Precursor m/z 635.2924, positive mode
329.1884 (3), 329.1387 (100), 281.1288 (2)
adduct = [2M+Na]+
neutral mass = 306.1514
formula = C15H22N4OS
instrument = Bruker timsTOF Pro 2
collision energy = stepped 20/40/60 eV
